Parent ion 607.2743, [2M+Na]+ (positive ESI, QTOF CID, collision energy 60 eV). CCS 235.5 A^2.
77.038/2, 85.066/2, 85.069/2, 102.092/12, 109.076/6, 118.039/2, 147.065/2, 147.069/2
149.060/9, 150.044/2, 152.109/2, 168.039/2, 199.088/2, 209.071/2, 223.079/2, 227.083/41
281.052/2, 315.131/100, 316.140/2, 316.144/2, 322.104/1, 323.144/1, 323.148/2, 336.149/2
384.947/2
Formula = C15H20N2O4
Groups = urea, benzene ring
Smiles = c1(CNC(=O)NCC2CCCO2)ccc2c(c1)OCCO2
